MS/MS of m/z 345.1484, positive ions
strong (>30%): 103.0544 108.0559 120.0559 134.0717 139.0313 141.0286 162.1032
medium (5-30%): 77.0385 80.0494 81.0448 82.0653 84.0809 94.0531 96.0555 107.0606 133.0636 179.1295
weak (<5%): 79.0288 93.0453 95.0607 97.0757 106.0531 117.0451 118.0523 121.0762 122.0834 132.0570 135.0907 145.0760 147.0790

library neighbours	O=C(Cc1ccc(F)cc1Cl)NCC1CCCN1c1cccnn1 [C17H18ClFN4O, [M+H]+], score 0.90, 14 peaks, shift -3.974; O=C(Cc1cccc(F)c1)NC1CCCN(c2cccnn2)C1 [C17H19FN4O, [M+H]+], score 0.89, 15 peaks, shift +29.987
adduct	[M+H]+
neutral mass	344.1404
formula	C18H21ClN4O
diagnostic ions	77.0385 = phenyl
groups	amide, benzene ring, piperidine, aryl chloride
smiles	Cc1cccc(CC(=O)NC2CCCN(c3cccnn3)C2)c1Cl
instrument	Bruker timsTOF Pro 2
collision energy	60 eV
ccs	173.7
